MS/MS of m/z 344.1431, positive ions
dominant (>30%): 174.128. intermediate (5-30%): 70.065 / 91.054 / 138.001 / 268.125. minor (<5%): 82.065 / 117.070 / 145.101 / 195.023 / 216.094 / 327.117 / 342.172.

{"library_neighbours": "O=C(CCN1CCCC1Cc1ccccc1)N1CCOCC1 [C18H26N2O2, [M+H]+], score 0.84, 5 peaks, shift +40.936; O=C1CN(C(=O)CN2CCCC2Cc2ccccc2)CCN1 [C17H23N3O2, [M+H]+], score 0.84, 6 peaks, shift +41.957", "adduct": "[M+H]+", "neutral_mass": "343.1354", "formula": "C18H21N3O2S", "groups": "amide; tertiary amine; benzene ring; pyrrolidine; thiophene", "smiles": "NC(=O)c1ccsc1NC(=O)CN1CCCC1Cc1ccccc1", "instrument": "Bruker timsTOF Pro 2", "collision_energy": "40 eV", "ccs": "180.0"}
